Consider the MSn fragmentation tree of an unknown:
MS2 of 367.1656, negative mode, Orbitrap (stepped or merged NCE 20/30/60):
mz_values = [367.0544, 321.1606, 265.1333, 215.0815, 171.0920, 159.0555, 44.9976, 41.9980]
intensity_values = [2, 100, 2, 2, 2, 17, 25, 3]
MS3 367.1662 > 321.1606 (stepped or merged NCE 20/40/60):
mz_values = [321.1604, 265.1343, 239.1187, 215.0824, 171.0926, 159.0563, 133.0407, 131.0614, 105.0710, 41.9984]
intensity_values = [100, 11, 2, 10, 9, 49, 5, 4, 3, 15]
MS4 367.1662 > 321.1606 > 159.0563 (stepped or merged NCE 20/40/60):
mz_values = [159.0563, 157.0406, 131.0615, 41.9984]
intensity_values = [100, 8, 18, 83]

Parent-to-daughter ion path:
C21H23N2O4- -(CH2O2)-> C20H21N2O2- -(C11H14O)-> C9H7N2O-
Q: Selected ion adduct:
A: [M+HCOO]-
Q: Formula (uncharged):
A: C20H22N2O2
Q: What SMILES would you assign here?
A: Cc1cc(C)cc(C(=O)Nc2cccc(N3CCCCC3=O)c2)c1
Q: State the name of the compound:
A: 3,5-dimethyl-N-[3-(2-oxopiperidin-1-yl)phenyl]benzamide
